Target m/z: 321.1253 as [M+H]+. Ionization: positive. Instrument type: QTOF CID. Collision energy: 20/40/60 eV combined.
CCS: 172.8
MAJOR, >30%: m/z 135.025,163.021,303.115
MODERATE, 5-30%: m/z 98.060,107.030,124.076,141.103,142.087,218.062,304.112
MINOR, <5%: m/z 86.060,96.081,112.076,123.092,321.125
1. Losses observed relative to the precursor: H2O (water) to 303.115
2. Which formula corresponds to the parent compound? C16H17FN2O4
3. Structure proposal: O=C(NCC(O)CN1CCCC1=O)c1ccc(F)c2occc12
